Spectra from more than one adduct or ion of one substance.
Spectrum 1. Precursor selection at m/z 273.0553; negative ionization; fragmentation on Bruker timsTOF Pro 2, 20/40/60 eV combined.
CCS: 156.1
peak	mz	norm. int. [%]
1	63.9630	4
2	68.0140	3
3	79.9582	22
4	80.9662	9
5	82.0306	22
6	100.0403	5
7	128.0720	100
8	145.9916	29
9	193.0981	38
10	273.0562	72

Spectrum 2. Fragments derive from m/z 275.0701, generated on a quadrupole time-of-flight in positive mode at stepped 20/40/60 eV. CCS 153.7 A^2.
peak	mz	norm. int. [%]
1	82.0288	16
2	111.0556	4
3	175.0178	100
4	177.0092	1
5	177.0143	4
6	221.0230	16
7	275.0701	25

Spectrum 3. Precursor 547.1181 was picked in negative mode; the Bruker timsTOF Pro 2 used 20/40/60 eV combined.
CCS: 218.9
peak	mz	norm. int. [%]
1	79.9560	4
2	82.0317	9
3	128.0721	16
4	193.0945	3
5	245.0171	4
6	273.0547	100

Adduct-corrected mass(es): 274.0626 from 273.0553 as [M-H]-; 274.0628 from 275.0701 as [M+H]+; 274.0627 from 547.1181 as [2M-H]-.
formula	C10H14N2O5S
fragments	from the [M+H]+ precursor, 221.0230 C6H9N2O5S+; 175.0178 C5H7N2O3S+; 82.0288 C4H4NO+
smiles	N(CC(=O)O)(C1CCC1)S(=O)(=O)Cc1ccon1
